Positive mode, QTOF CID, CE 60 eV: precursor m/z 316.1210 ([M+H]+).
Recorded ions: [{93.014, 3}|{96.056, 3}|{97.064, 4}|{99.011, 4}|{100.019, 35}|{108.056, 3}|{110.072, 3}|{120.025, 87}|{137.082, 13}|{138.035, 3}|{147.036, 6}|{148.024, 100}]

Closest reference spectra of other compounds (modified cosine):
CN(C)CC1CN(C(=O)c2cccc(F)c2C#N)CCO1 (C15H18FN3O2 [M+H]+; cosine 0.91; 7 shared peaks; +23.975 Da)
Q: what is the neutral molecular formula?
C15H14FN5O2
Precursor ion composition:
C15H15FN5O2+
Functional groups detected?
amide, nitrile, benzene ring, morpholine, aryl fluoride
Candidate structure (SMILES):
Cc1n[nH]c(C2CN(C(=O)c3cccc(F)c3C#N)CCO2)n1
